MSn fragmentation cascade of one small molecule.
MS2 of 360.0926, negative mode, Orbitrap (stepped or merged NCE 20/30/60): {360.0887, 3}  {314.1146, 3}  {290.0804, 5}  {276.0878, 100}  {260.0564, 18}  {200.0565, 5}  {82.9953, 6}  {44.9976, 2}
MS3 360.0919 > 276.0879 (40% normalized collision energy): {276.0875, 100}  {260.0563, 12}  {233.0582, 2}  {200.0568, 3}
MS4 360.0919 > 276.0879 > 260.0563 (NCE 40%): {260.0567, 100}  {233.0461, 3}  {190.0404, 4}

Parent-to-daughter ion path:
C19H14N5OS- -(C4H4S)-> C15H10N5O- -(CH4)-> C14H6N5O-
Adduct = [M-H]-
Formula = C19H15N5OS
Smiles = Cc1nn(-c2ccccc2)c2nc3c(cc12)C(=O)NC(c1cccs1)N3
